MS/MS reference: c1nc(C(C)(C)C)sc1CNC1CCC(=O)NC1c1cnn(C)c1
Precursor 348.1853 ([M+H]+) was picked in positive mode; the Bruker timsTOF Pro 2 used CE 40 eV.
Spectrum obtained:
86.0058=7 <C3H4NS+>, 95.0606=14 <C5H7N2+>, 96.0810=23, 120.0812=50 <C8H10N+>, 136.0874=9 <C7H10N3+>, 137.0425=70 <C8H9S+>, 139.0429=12, 142.0691=32 <C7H12NS+>, 150.1026=12 <C8H12N3+>, 154.0693=100 <C8H12NS+>, 156.0656=7, 165.0484=8 <C8H9N2S+>, 177.0899=13 <C9H11N3O+>, 178.0977=12 <C9H12N3O+>, 190.0978=8 <C10H12N3O+>, 236.1216=15 <C12H18N3S+>
Collision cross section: 185.3
